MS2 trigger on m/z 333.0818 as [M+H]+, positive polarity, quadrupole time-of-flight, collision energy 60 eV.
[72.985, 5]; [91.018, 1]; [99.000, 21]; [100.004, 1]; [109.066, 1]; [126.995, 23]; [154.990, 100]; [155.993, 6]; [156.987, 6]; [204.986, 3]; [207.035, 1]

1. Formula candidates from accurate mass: C14H15ClF2N2O3 (+1.8 ppm), C14H18Cl2F4 (+7.1 ppm), C11H15F3O8 (+7.9 ppm); 88 CHNOPSFCl formulas within 10 ppm
2. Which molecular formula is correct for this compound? C14H15ClF2N2O3
3. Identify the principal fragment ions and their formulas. 204.986 C8H4ClF2O2+, 154.990 C7H4ClO2+
4. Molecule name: 3-chloro-4-(difluoromethoxy)-N-{[(2R)-6-oxopiperidin-2-yl]methyl}benzamide
5. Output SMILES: O=C1CCCC(CNC(=O)c2ccc(OC(F)F)c(Cl)c2)N1
